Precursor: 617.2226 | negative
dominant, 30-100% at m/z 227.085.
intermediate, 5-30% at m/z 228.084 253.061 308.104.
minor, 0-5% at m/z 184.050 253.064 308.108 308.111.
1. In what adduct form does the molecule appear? [2M-H]-
2. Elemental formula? C14H19N3O3S
3. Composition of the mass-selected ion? C28H37N6O6S2-
4. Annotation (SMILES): c1(S(=O)(=O)NCCNC(=O)NCC#C)cc(C)ccc1C
5. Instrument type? Bruker timsTOF Pro 2
6. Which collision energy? 40 eV
7. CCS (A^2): 234.5
